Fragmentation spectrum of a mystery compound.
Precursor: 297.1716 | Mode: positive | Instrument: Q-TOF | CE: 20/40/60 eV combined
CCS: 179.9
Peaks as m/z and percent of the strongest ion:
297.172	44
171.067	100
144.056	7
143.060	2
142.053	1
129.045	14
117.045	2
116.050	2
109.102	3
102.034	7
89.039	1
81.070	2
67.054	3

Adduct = [M+H]+
Fragments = 171.067 C9H7N4+, 144.056 C8H6N3+, 129.045 C8H5N2+, 102.034 C7H4N+, 67.054 C5H7+
Formula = C17H20N4O
Rdbe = 10
Smiles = c1(-c2cccc(C#N)c2)ncnn1CC1(O)CCC(C)CC1
